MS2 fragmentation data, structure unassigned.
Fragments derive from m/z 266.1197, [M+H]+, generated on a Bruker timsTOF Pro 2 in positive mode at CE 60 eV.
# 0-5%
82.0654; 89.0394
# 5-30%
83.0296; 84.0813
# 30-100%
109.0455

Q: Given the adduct [M+H]+, what is the neutral mass? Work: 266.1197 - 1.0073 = 265.1124 Da.
Accurate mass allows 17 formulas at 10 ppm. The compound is C14H16FNO3 (+3.8 ppm, 7 rings plus double bonds).
Given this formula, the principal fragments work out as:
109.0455 C7H6F+, loss of C7H11NO3; fluorobenzyl
84.0813 C5H10N+, loss of C9H7FO3
Substructures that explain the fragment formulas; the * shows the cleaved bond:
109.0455 *Cc1ccc(F)cc1
84.0813 *N1CCC(*)(C)C1
Candidate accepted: CC1(C(=O)O)CCN(C(=O)Cc2ccc(F)cc2)C1, C14H16FNO3.
